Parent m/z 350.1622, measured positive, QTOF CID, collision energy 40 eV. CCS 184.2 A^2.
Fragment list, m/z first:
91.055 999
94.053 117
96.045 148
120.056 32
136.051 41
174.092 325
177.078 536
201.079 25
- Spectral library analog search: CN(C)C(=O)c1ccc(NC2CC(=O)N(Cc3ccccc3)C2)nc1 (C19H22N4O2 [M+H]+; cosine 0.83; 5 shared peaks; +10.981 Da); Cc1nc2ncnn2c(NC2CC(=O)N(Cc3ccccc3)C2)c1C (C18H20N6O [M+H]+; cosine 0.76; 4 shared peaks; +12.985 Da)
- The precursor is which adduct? [M+H]+
- Which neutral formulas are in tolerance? C12H24F4N3O2P (+2.0 ppm), C19H19N5O2 (+3.0 ppm), C15H25ClFN3O3 (-5.5 ppm), C10H22F3N5O5 (-6.8 ppm), C12H24N5O5P (+9.8 ppm); 53 CHNOPSFCl formulas within 10 ppm
- Deduce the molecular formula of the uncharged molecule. C19H19N5O2
- Label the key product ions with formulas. 177.078 C8H9N4O+, 174.092 C11H12NO+, 120.056 C6H6N3+, 96.045 C5H6NO+, 94.053 C5H6N2+, 91.055 C7H7+
- In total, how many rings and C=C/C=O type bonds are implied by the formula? 13
- In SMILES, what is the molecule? Cc1noc(-c2cccnc2NC2CC(=O)N(Cc3ccccc3)C2)n1
